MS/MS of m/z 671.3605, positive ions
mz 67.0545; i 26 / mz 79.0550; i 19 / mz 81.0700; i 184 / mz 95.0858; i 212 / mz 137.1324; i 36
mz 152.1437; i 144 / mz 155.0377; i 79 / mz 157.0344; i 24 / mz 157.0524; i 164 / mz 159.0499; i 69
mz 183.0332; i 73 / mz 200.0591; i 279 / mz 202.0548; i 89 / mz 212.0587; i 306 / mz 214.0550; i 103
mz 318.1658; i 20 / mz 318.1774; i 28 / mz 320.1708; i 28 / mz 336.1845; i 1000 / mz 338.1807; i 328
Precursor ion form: [2M+H]+. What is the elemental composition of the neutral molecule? C18H26ClN3O. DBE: 7. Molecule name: 1-[5-chloro-2-(propan-2-yl)pyrimidine-4-carbonyl]-decahydro-1H-1-benzazepine. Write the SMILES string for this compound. CC(C)c1ncc(Cl)c(C(=O)N2CCCCC3CCCCC32)n1. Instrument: Bruker timsTOF Pro 2. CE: 60 eV. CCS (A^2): 252.5.
